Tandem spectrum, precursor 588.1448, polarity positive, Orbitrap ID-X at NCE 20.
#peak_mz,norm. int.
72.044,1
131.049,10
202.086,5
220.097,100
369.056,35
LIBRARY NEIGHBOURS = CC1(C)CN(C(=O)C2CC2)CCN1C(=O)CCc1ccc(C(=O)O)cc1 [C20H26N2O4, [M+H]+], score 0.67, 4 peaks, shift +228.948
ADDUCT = [M+H]+
CANDIDATE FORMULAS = C32H27Cl2N3O4 (-0.6 ppm), C29H27ClFNO9 (+2.9 ppm), C24H26N7O7PS (+4.0 ppm); 375 CHNOPSFCl formulas within 5 ppm
FORMULA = C32H27Cl2N3O4
SMILES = COc1ccc2cc(-c3cc(-c4cc(Cl)cc(Cl)c4)nn3C(C)c3ccc(C(=O)NCCC(=O)O)cc3)ccc2c1
